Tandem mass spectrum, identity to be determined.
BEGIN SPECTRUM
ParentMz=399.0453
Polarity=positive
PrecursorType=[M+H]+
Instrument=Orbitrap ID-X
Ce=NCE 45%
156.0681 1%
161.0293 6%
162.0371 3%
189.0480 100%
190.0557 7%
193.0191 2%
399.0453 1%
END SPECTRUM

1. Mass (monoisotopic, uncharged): 398.0371
2. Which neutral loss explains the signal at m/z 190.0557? C7H4F3O2S
3. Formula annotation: C17H13F3N2O2S2
4. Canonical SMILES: s1ccc(-c2cc(CNS(=O)(=O)c3ccccc3C(F)(F)F)ccn2)c1
